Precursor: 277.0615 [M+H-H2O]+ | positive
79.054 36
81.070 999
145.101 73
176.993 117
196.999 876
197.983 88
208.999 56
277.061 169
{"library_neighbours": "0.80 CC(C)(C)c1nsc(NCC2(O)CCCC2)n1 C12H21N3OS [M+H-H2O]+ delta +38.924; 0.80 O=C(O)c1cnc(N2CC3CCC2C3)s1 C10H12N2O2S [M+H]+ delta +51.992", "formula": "C11H13F3N2O2S", "smiles": "C1CCC(O)(CNC(=O)c2ncsc2C(F)(F)F)C1", "name": "N-[(1-hydroxycyclopentyl)methyl]-5-(trifluoromethyl)-1,3-thiazole-4-carboxamide", "instrument": "Orbitrap ID-X", "collision_energy": "NCE 20%"}
